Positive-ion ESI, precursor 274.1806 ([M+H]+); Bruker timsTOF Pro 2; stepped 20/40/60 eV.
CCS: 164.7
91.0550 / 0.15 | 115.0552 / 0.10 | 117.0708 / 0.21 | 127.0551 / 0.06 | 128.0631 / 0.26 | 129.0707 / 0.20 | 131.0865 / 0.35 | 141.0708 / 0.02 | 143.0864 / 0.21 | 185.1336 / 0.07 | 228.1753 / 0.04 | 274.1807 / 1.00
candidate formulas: C10H23N7S (-0.9 ppm), C17H23NO2 (+1.6 ppm), C12H24ClN5 (+4.8 ppm); 7 CHNOPSFCl formulas within 10 ppm
formula: C17H23NO2
diagnostic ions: 91.0550 = benzyl/tropylium
smiles: CC(C(=O)O)N1CCCC2(CCCc3ccccc32)C1
